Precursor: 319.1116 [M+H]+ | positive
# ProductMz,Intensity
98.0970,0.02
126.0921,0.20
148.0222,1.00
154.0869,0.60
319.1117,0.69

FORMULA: C16H18N2O3S
FRAGMENTS: 154.0869 C8H12NO2+, 148.0222 C8H6NS+, 126.0921 C7H12NO+
GROUPS: ester; lactam; benzene ring; thiazole
SMILES: C1CCCCN(CC(=O)OCc2nc3ccccc3s2)C1=O
INSTRUMENT: Bruker timsTOF Pro 2
COLLISION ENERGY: 20 eV
CCS: 168.8
